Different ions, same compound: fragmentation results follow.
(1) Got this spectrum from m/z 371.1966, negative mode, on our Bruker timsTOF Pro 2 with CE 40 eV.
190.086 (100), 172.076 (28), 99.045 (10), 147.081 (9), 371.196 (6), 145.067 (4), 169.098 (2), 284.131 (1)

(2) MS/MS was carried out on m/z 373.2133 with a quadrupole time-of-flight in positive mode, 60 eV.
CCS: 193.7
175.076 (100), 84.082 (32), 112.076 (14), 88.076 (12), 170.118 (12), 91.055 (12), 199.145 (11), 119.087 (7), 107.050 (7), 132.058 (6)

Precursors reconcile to 372.2039 from 371.1966 as [M-H]-; 372.2060 from 373.2133 as [M+H]+.
Question: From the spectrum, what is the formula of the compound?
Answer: C21H28N2O4
Question: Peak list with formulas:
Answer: from the [M+H]+ precursor, 175.076 C11H11O2+; 170.118 C9H16NO2+; 112.076 C6H10NO+; 88.076 C4H10NO+; 84.082 C5H10N+
Question: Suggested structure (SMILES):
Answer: O=C(c1cc2c(cc1O)CCCC2)N1CCCC(C(=O)N2CCOCC2)C1
